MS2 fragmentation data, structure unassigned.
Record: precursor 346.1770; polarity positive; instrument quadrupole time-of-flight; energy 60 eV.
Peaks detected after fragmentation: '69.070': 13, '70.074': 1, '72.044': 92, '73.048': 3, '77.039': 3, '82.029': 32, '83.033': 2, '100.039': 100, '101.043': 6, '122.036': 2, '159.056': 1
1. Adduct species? [M+H]+
2. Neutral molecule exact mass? 345.1689
3. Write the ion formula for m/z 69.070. C5H9+
4. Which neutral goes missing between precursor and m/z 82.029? C14H20N2O3
5. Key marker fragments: 77.039 = phenyl
6. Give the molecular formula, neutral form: C18H23N3O4
7. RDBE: 9
8. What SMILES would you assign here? C1CCCC1NC(=O)CCc1nc(-c2ccc(OC)c(OC)c2)no1
